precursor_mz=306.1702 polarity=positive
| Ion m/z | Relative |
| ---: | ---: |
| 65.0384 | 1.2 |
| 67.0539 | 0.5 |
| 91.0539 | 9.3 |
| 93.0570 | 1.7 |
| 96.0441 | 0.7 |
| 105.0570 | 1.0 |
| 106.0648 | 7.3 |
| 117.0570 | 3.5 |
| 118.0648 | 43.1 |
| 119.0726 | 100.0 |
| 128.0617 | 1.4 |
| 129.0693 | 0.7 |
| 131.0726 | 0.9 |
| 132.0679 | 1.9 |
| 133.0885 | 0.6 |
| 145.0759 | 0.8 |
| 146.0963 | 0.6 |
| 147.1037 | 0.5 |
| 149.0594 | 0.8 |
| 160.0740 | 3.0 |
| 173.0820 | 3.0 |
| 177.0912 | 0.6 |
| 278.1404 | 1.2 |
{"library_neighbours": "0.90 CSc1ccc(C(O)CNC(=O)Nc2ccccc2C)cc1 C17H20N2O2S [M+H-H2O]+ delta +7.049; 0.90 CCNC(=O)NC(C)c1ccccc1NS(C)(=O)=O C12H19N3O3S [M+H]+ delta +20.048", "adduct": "[M+H]+", "candidate_formulas": "C15H25F2NOS (+1.4 ppm), C10H23N7O2S (-1.5 ppm), C12H24ClN5O2 (+3.5 ppm), C18H19N5 (-3.7 ppm), C11H24N5O3P (+4.1 ppm); 9 CHNOPSFCl formulas within 5 ppm", "formula": "C18H19N5", "fragments": "119.0726 C8H9N+, 118.0648 C8H8N+, 91.0539 C7H7+", "smiles": "C1CCC1c1ccc(CNc2cccc(-c3ncn[nH]3)c2)cn1", "instrument": "Orbitrap ID-X", "collision_energy": "NCE 60"}
